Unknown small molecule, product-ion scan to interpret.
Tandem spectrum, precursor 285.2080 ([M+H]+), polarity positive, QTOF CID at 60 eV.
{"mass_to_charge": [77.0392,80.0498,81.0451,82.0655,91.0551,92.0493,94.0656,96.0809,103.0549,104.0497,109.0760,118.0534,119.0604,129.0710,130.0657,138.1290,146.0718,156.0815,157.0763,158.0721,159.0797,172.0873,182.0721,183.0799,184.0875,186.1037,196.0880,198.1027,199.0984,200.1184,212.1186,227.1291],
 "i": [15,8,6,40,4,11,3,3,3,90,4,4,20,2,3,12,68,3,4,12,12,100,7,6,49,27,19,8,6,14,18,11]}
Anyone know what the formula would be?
C17H24N4
Which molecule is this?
1-(2-methylpropyl)-4-(3-phenyl-1H-1,2,4-triazol-5-yl)piperidine
Proposed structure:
c1ccc(-c2n[nH]c(C3CCN(CC(C)C)CC3)n2)cc1
